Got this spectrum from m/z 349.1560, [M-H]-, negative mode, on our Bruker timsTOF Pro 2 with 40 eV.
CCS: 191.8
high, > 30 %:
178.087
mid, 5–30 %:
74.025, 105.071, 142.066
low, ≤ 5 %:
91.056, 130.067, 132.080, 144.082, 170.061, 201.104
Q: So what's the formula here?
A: C21H22N2O3
Q: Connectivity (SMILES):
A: Cc1ccccc1CN(CC(=O)O)C(=O)Cc1c[nH]c2cccc(C)c12
